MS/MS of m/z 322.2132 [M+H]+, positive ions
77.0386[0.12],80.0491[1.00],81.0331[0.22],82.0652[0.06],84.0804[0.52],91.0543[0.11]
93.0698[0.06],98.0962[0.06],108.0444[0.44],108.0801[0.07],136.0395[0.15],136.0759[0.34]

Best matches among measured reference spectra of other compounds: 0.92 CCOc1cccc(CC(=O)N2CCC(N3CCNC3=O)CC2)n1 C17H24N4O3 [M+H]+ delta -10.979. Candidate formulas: C17H27N3O3 (+2.1 ppm), C15H32NO4P (-3.0 ppm), C12H25F2N7O (-9.2 ppm); 15 CHNOPSFCl formulas within 10 ppm. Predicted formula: C17H27N3O3. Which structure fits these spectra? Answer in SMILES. CCOc1cccc(CC(=O)N2CCC(N(C)CCO)C2C)n1. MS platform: Bruker timsTOF Pro 2. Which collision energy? 60 eV. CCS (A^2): 182.9.
